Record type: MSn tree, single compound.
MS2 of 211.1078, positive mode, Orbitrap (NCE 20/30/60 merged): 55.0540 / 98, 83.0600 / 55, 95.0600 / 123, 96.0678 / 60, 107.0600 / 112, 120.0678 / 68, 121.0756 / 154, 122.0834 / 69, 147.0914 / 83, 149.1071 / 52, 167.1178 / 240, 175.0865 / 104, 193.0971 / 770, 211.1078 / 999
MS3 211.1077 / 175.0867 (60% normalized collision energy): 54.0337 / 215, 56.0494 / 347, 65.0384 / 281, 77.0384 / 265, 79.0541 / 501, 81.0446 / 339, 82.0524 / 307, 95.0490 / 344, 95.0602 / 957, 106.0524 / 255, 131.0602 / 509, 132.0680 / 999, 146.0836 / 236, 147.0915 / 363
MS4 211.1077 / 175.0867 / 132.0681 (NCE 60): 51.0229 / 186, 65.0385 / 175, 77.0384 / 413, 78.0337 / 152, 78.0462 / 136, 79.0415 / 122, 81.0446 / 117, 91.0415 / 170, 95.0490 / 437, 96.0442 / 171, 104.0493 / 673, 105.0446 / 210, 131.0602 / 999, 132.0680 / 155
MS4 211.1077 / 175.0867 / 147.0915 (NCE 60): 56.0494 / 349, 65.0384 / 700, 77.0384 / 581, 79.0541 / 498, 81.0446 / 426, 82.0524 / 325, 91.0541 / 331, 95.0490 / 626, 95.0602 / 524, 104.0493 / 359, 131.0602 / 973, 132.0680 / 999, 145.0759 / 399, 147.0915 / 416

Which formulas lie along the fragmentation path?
C10H15N2O3+, minus H4O2 gives C10H11N2O+, minus C2H3O gives C8H8N2+
C10H15N2O3+, minus H4O2 gives C10H11N2O+, minus CO gives C9H11N2+
Question: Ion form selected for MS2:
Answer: [M+H]+
Question: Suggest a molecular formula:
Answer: C10H14N2O3
Question: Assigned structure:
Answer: Cn1ccnc1C1OCCCC1C(=O)O
